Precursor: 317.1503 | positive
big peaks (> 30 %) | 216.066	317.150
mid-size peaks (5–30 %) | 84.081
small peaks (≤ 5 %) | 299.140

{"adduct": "[M+H]+", "neutral_mass": "316.1423", "candidate_formulas": "C17H26ClFS (+0.8 ppm), C10H17F5N6 (-1.5 ppm), C17H20N2O4 (+2.3 ppm); 47 CHNOPSFCl formulas within 10 ppm", "formula": "C17H20N2O4", "smiles": "C1CCC(CO)N1C(=O)c1ccc(CC2CC(=O)NC2=O)cc1", "instrument": "Bruker timsTOF Pro 2", "collision_energy": "20 eV", "ccs": "179.1"}
